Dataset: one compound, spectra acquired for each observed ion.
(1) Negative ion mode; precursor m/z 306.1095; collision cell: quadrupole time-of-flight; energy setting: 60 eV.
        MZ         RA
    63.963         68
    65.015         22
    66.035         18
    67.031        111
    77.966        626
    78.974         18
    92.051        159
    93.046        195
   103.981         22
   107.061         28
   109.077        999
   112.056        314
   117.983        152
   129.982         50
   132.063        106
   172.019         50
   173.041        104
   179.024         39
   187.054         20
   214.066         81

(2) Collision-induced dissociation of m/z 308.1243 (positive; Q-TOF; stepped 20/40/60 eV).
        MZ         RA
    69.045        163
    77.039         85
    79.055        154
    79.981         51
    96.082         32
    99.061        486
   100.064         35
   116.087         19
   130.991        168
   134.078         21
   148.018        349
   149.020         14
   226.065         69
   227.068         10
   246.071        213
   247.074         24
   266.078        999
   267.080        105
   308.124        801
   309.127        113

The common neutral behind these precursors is 307.1168 from 306.1095 as [M-H]-, 307.1170 from 308.1243 as [M+H]+.
What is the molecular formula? C12H19F2N3O2S. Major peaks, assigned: from the [M+H]+ precursor, 266.078 C9H14F2N3O2S+; 246.071 C9H13FN3O2S+; 130.991 C3H3N2O2S+; 99.061 C6H8F+; 69.045 C3H5N2+. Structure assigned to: N-(4,4-difluorocyclohexyl)-1-(propan-2-yl)-1H-pyrazole-4-sulfonamide. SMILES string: CC(C)n1cc(S(=O)(=O)NC2CCC(F)(F)CC2)cn1.
